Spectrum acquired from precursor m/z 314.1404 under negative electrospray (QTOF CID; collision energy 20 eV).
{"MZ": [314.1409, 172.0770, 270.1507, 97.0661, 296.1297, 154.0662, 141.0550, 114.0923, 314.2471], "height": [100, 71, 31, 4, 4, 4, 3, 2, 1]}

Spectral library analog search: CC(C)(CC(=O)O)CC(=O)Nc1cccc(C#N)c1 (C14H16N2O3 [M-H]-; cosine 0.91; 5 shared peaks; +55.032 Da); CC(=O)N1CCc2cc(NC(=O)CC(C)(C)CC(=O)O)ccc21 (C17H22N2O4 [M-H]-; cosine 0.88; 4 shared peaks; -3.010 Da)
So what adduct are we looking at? [M-H]-
What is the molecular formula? C18H21NO4
Q: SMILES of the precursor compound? CC(C)(CC(=O)O)CC(=O)NC(c1ccccc1)c1ccco1
